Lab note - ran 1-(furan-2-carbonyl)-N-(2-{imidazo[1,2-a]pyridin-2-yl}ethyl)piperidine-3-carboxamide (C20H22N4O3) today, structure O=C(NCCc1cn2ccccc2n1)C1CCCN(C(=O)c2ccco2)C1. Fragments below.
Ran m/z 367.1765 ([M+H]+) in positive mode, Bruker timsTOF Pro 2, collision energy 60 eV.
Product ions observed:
large (over 30%) | 95.0129 [C5H3O2+] 145.0766 [C9H9N2+]
medium (5 to 30%) | 78.0339 [C5H4N+] 133.0763 [C8H9N2+]
small (up to 5%) | 94.0654 [C6H8N+] 117.0573 [C8H7N+] 118.0650 [C8H8N+] 119.0608 [C7H7N2+]
Ion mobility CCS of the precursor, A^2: 183.8
